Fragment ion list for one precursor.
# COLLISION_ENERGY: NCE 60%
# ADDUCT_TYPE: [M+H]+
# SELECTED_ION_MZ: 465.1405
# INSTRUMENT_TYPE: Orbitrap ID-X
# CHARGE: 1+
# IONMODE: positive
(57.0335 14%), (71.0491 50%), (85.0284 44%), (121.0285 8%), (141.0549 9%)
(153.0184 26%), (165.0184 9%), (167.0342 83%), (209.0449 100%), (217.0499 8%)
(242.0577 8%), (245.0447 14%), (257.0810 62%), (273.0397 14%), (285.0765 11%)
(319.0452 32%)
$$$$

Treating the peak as [M+H]+ leaves a neutral of 465.1405 - 1.0073 = 464.1332 Da.
For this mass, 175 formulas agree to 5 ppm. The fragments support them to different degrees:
C23H20N4O7 +0.1 ppm, 94%
C23H28O6S2 +1.1 ppm, 94%
C22H24O11 +2.9 ppm, 100%
The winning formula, C22H24O11, shows a +2.9 ppm deviation and RDBE 11.
Observed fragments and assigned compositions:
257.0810 C15H13O4+, loss of C7H12O7
209.0449 C10H9O5+, loss of C12H16O6
167.0342 C8H7O4+, loss of C14H18O7
85.0284 C4H5O2+, loss of C18H20O9
71.0491 C4H7O+, loss of C18H18O10
Substructure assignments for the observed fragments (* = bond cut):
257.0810 *c1cc(O)c2c(=O)cc(C3(O)C=CC(*)C=C3)oc2c1
All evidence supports C22H24O11 with the connectivity COc1cc(O)c2c(=O)cc(C3(O)C=CC(OC4OC(CO)C(O)C(O)C4O)C=C3)oc2c1.
